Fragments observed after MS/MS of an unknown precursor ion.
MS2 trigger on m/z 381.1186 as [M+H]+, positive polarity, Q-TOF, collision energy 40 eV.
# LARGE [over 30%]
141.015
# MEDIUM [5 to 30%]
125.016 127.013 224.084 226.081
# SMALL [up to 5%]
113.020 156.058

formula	C19H19ClF2N2O2
smiles	CN(Cc1cccc(Cl)c1)C(=O)CCCNC(=O)c1ccc(F)cc1F
